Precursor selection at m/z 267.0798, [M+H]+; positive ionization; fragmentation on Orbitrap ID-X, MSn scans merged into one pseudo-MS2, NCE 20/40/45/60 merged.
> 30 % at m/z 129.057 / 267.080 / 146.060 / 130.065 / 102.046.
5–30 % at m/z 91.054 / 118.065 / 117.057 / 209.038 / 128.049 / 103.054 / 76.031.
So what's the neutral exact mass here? 266.0725. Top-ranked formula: C12H14N2O3S. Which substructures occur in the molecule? methoxy; sulfonamide; benzene ring; pyridine. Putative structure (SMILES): COCCNS(=O)(=O)c1cccc2cnccc12.
